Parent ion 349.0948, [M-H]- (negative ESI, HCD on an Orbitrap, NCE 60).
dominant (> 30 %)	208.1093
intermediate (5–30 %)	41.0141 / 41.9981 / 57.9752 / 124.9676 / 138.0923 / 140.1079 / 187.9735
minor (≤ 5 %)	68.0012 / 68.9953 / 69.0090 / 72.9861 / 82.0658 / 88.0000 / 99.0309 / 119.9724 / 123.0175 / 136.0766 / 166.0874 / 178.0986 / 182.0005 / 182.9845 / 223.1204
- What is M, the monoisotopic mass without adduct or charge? 350.1024
- Main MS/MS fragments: 187.9735 C5F2N3OS-; 140.1079 C8H14NO-; 138.0923 C8H12NO-; 41.9981 CNO-; 41.0141 CHN2-
- What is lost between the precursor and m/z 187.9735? C8H16FNO
- Substructure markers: 41.9981 = cyanate
- Elemental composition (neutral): C13H17F3N4O2S
- Can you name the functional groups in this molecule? urea; pyrrolidine; trifluoromethyl
- Proposed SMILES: O=C(Nc1nnc(CC(F)(F)F)s1)N1CCCC1C1CCCO1
